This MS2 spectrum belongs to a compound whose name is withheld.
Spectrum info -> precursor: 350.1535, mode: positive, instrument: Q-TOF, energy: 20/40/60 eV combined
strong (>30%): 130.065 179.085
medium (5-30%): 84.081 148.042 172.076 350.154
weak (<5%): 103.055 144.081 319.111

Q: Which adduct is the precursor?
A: [M+H]+
Q: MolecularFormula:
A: C17H23N3O3S
Q: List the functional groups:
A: amide, sulfonamide, benzene ring, indole, piperidine
Q: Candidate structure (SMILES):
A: CNS(=O)(=O)C1CCCN(C(=O)CCc2ccc3[nH]ccc3c2)C1
